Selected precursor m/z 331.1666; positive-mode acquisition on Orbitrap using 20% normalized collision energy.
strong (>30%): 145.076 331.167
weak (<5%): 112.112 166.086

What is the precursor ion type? [M+H]+. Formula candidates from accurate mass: C19H18N6 (+0.1 ppm), C21H21F3 (-0.6 ppm), C13H25F3N2O2S (+1.3 ppm), C9H27N6O3PS (-2.9 ppm); 26 CHNOPSFCl formulas within 5 ppm. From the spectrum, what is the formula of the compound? C19H18N6. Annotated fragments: 145.076 C9H9N2+. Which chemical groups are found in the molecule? pyridine, imidazole, pyrimidine. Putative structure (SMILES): Cc1ccc2nc(CNc3cc(-c4ccccn4)nc(C)n3)cn2c1.
